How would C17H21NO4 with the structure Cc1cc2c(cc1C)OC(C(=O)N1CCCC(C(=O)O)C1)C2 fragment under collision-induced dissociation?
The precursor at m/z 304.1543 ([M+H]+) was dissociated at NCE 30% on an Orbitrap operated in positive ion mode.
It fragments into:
**large (>30%)** 130.0862 147.0804
**medium (5-30%)** 84.0807 112.0756 119.0855 128.0705 175.0755 286.1440
**small (<5%)** 64.0141 131.0855 258.1490 304.1547
